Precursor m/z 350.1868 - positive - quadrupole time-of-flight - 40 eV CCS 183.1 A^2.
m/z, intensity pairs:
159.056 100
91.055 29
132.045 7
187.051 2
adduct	[M+H]+
formula	C21H23N3O2
smiles	CCC(C)N(Cc1ccccc1)C(=O)Cn1ncc2ccccc2c1=O
